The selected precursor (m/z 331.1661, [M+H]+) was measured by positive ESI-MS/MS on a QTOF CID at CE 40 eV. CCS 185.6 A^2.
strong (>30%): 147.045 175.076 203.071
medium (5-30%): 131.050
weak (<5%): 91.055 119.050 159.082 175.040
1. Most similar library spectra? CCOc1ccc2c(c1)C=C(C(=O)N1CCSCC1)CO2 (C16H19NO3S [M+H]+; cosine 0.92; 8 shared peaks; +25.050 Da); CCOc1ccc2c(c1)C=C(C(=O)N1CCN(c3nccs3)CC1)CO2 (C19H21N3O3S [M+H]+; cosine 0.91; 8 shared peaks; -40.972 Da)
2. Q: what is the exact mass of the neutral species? 330.1580
3. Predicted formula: C18H22N2O4
4. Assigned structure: CCOc1ccc2c(c1)C=C(C(=O)NC1CCCCNC1=O)CO2
5. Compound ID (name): 6-ethoxy-N-(2-oxoazepan-3-yl)-2H-chromene-3-carboxamide
